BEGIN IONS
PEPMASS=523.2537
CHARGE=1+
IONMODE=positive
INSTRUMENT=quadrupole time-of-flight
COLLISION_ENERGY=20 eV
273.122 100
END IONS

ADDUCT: [2M+Na]+
FORMULA: C13H18N2O3
RDBE: 6
